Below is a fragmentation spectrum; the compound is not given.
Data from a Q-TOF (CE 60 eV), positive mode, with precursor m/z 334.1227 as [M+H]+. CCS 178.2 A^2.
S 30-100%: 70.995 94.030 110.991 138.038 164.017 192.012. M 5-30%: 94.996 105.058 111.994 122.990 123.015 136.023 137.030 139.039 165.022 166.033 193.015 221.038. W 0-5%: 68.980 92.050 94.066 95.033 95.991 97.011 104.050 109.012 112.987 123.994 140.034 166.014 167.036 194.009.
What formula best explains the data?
C16H19N3O3S
Which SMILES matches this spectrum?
Cc1sc(-c2ccco2)nc1C(=O)N(CC(N)=O)C1CCCC1
